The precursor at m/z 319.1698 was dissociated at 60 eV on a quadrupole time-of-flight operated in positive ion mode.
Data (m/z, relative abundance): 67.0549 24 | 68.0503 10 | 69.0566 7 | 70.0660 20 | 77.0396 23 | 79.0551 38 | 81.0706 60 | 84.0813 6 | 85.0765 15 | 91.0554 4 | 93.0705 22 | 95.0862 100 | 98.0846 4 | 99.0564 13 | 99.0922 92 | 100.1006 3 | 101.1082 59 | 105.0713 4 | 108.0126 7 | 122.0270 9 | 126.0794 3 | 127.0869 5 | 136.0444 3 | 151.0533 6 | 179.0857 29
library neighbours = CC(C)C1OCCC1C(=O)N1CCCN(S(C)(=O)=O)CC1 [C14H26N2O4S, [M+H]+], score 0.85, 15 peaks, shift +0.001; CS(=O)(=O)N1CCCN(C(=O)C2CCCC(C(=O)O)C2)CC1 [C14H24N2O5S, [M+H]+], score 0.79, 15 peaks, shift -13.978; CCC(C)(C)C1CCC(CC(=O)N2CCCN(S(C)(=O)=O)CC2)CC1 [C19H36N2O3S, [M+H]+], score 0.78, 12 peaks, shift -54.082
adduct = [M+H]+
formula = C14H26N2O4S
fragments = 99.0922 C5H11N2+, 95.0862 C7H11+, 81.0706 C6H9+
smiles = CS(=O)(=O)N1CCCN(C(=O)CC2CCCCC2O)CC1
name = 2-[(1S,2R)-2-hydroxycyclohexyl]-1-(4-methanesulfonyl-1,4-diazepan-1-yl)ethan-1-one
